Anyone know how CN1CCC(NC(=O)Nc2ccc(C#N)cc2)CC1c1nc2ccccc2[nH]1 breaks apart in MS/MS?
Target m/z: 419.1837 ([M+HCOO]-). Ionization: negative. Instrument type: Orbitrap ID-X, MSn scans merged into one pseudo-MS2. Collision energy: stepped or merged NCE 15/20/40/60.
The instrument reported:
+++ (over 30%): 373.177 [C21H21N6O-] 229.145 [C13H17N4-]
++ (5 to 30%): 117.046 [C7H5N2-] 255.125 [C14H15N4O-] 130.054 [C8H6N2-] 41.998 [CNO-]
+ (up to 5%): 143.061 [C9H7N2-] 212.119 [C13H14N3-]
